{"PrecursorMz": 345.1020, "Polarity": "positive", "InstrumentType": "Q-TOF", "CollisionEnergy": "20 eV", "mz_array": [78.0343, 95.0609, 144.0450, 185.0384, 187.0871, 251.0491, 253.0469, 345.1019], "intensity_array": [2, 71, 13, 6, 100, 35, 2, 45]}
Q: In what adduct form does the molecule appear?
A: [M+H]+
Q: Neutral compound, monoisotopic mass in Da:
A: 344.0943
Q: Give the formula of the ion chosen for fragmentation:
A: C16H17N4O3S+
Q: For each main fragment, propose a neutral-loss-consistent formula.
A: 251.0491 C11H11N2O3S+, 187.0871 C11H11N2O+, 95.0609 C5H7N2+
Q: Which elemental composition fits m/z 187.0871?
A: C11H11N2O+
Q: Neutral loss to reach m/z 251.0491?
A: C5H6N2
Q: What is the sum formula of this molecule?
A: C16H16N4O3S
Q: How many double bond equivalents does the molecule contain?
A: 11
Q: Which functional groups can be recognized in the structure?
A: amide, aniline nitrogen, nitrile, sulfonamide, benzene ring, pyridine
Q: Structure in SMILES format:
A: N#CCc1cccc(C(=O)NCCS(=O)(=O)Nc2ccccn2)c1
